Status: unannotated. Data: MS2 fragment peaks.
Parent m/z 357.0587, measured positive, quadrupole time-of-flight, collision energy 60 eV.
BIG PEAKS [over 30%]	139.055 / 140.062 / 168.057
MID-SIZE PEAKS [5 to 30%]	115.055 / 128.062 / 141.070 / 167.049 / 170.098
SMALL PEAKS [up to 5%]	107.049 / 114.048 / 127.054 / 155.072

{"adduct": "[M+H]+", "formula": "C14H16N2O5S2", "smiles": "CNS(=O)(=O)c1ccc(Oc2ccc(S(=O)(=O)NC)cc2)cc1"}
